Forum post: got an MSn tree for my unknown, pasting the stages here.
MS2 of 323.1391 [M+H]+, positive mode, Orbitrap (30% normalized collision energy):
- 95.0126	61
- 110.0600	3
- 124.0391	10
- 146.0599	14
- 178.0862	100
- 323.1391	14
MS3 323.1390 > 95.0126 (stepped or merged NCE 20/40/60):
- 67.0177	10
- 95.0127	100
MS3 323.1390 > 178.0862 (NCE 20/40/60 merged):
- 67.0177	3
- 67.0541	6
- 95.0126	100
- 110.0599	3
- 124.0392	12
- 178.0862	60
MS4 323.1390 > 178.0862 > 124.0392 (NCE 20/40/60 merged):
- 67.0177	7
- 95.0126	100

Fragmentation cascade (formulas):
C19H19N2O3+ -(C14H16N2O)-> C5H3O2+
C19H19N2O3+ -(C9H7NO)-> C10H12NO2+ -(C4H6)-> C6H6NO2+
Anyone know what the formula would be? C19H18N2O3. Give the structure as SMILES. o1ccc(C(=O)N2CCC(Oc3cccc4cccnc34)CC2)c1.
